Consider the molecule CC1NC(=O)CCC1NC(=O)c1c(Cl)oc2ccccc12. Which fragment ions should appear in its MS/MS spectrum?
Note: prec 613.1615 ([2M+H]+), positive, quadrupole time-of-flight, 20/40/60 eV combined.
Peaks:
178.9901	333
307.0843	1000
Ion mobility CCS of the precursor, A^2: 223.1
